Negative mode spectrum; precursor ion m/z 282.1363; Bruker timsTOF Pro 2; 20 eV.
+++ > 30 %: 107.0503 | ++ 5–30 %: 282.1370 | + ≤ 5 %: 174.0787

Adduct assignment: [M-H]-
Which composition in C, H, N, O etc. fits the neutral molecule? C15H17N5O
What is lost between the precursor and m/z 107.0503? C8H9N5
Connectivity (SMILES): Cc1ccc(OCCNc2cc(C)nc3ncnn23)cc1
